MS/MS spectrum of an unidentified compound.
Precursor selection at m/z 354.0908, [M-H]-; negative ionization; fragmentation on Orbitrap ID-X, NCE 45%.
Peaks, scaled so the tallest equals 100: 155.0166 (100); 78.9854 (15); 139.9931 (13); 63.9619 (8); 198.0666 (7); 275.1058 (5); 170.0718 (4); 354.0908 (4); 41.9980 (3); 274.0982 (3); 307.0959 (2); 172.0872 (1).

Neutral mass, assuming [M-H]-: 354.0908 + 1.0073 = 355.0981 Da.
Elemental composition C18H17N3O3S (-2.8 ppm, RDBE 12), picked from 49 formulas within 5 ppm.
Sub-formulas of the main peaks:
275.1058 C17H13N3O-, loss of CH3O2S
198.0666 C11H8N3O-, loss of C7H8O2S
170.0718 C10H8N3-, loss of C8H8O3S
155.0166 C7H7O2S-, loss of C11H9N3O
78.9854 CH3O2S-, loss of C17H13N3O
63.9619 O2S-, loss of C18H16N3O
Conclusion: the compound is Cn1ccnc1-c1cccc(NC(=O)c2ccc(S(C)(=O)=O)cc2)c1, formula C18H17N3O3S.
